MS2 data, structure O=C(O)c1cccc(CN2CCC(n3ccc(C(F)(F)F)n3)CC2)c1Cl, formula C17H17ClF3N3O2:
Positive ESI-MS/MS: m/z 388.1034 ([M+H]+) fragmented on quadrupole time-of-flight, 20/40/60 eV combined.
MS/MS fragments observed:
77.0394	3
105.0343	9
133.0291	25
169.0057	95
252.0791	48
388.1046	100
CCS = 179.1
